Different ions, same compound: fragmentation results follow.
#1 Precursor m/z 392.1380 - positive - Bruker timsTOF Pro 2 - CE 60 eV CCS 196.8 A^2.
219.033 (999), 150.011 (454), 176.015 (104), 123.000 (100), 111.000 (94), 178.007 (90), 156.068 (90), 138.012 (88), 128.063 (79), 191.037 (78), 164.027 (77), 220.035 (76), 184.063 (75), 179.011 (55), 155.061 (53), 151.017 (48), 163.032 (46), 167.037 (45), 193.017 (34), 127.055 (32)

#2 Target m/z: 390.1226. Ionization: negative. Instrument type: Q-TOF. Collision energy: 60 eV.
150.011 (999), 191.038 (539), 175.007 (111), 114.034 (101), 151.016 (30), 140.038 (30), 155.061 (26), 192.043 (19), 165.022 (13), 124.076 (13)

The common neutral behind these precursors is 391.1307 from 392.1380 as [M+H]+, 391.1299 from 390.1226 as [M-H]-.
- Which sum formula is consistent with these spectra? C19H22ClN3O4
- Annotated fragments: from the [M-H]- precursor, 191.038 C10H8ClN2-; 175.007 C9H4ClN2-
- Name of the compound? 3-{1-[1-(4-chlorophenyl)-3-methyl-1H-pyrazol-4-yl]-N-[(oxolan-2-yl)methyl]formamido}propanoic acid
- Molecular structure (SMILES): C1CCOC1CN(CCC(=O)O)C(=O)c1cn(-c2ccc(Cl)cc2)nc1C
